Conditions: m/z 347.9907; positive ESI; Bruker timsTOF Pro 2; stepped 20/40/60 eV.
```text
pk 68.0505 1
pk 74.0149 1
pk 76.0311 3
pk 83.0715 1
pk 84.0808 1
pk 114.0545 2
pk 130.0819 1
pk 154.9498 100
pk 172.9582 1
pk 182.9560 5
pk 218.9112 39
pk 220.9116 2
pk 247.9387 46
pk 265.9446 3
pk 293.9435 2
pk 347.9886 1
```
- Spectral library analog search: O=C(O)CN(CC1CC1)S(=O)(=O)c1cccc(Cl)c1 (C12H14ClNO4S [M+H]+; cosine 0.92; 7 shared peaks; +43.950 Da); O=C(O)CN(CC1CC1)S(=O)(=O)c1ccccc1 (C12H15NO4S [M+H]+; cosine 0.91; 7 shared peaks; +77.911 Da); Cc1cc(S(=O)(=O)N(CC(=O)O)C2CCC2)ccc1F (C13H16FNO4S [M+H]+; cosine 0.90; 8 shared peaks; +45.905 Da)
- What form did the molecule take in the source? [M+H]+
- Formula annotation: C12H14BrNO4S
- Write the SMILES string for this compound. O=C(O)CN(CC1CC1)S(=O)(=O)c1ccc(Br)cc1
